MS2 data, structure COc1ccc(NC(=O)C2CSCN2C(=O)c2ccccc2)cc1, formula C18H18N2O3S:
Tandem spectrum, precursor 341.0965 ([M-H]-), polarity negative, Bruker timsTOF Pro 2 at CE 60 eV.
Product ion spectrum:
      Mass  rel. int.      label
================================
    77.039          7      C6H5-
    84.976         63     C3HOS-
   106.028          3    C6H4NO-
   107.037        100    C6H5NO-
   116.051          5     C8H6N-
   118.030          3    C7H4NO-
   119.051          6     C8H7O-
   120.045          3    C7H6NO-
   134.024         53   C7H4NO2-
   137.007          9
   146.061          4    C9H8NO-
   147.055          5   C8H7N2O-
   164.017          4   C8H6NOS-
   193.020          3  C9H7NO2S-
   211.064          8
CCS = 184.0
